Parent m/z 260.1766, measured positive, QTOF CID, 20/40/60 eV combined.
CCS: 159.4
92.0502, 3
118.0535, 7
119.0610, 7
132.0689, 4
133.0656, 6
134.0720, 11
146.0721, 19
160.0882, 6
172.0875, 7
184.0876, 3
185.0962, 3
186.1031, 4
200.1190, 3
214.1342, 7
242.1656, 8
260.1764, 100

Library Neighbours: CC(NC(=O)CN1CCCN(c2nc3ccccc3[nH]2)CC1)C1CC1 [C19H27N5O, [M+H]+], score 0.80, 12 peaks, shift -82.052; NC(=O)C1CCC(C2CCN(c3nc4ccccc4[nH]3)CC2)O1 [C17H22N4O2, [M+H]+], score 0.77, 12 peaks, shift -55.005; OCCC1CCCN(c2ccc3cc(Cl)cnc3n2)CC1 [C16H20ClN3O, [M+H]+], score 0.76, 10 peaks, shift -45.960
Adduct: [M+H]+
Formula: C15H21N3O
Fragments: 242.1656 C15H20N3+, 146.0721 C8H8N3+, 134.0720 C7H8N3+
Smiles: CCC1(CO)CCCN(c2nc3ccccc3[nH]2)C1
